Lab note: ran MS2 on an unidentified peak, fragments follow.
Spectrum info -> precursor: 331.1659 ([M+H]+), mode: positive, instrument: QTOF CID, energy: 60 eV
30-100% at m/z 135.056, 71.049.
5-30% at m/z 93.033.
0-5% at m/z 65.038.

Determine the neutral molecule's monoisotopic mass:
330.1580
What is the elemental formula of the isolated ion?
C18H23N2O4+
Major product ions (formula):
135.056 C7H7N2O+, 93.033 C6H5O+, 71.049 C4H7O+
Any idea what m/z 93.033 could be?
C6H5O+
Loss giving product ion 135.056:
C11H16O3
So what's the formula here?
C18H22N2O4
Rings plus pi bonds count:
9
Substructures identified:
ester, benzene ring
Annotated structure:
CC(C)(C)CC(=O)Oc1ccc(-c2noc(C3CCCO3)n2)cc1
Proper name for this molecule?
4-[5-(oxolan-2-yl)-1,2,4-oxadiazol-3-yl]phenyl 3,3-dimethylbutanoate
